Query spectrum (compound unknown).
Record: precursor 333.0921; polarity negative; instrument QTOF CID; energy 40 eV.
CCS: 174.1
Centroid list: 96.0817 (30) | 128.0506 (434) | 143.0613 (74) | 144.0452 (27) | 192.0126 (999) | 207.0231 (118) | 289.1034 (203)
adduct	[M-H]-
formula	C16H18N2O4S
smiles	CCC1(C(=O)O)CCN(S(=O)(=O)c2cccc3ncccc23)C1
